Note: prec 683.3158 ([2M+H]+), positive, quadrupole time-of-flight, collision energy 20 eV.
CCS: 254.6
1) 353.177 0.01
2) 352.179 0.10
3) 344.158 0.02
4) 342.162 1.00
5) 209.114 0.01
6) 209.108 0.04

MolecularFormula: C19H20FN3O2. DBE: 11. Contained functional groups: amide; lactam; primary amine; benzene ring; aryl fluoride. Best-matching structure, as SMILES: CN(C(=O)C(N)c1ccccc1)C1CCN(c2ccccc2F)C1=O.
